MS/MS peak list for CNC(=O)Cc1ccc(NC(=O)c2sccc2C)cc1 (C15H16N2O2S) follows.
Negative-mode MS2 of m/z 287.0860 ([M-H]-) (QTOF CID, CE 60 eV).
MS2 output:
70.9964:52 96.0037:19 97.0122:100
CCS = 174.4
